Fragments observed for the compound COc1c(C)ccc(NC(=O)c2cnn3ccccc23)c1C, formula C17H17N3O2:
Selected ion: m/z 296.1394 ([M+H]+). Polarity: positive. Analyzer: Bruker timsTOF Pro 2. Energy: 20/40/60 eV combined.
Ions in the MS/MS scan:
<pre>
90.035 10
117.046 13 [C7H5N2+]
119.061 13 [C7H7N2+]
145.041 100 [C8H5N2O+]
296.140 31 [C17H18N3O2+]
</pre>
